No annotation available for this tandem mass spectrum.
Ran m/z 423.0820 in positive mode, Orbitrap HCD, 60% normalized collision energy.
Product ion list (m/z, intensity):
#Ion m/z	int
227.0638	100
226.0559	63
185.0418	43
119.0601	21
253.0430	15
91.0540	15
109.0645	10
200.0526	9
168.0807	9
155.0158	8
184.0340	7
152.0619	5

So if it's [M+H]+, the molecule itself is 423.0820 - 1.0073 = 422.0747 Da.
5 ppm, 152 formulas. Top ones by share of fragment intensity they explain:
C19H16F2N2O5S -0.2 ppm, 100%
C16H19N6O2PS2 -0.3 ppm, 100%
C22H18N2O3S2 -2.8 ppm, 100%
Candidate C22H18N2O3S2 preferred (-2.8 ppm, RDBE 15); candidates such as C19H16F2N2O5S achieve the same coverage only with more heteroatom kinds.
Consistent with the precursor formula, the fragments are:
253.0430 C14H9N2OS+, loss of C8H10O2S
227.0638 C13H11N2S+, loss of C9H8O3S
155.0158 C7H7O2S+, loss of C15H12N2OS
91.0540 C7H7+, loss of C15H12N2O3S2
Likely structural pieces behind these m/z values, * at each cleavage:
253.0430 *C(=O)Nc1nc(-c2ccc3ccccc3c2)cs1
227.0638 *Nc1nc(-c2ccc3ccccc3c2)cs1
155.0158 *S(=O)(=O)c1ccc(C)cc1
91.0540 *c1ccc(C)cc1
Record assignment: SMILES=Cc1ccc(S(=O)(=O)CC(=O)Nc2nc(-c3ccc4ccccc4c3)cs2)cc1; formula=C22H18N2O3S2
